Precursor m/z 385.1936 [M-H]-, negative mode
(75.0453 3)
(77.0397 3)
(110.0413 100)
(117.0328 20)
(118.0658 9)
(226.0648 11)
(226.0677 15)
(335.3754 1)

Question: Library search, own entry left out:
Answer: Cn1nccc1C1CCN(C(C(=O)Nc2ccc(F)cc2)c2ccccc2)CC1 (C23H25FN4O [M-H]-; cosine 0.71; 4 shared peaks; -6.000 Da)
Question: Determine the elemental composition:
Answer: C22H27FN2O3
Question: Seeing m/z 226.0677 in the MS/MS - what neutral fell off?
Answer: C8H17NO2
Question: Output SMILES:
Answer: O=C(Nc1ccc(F)cc1)C(c1ccccc1)N1CCC(OCCCO)CC1
Question: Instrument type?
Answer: Bruker timsTOF Pro 2
Question: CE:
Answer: 60 eV
Question: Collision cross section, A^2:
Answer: 199.3
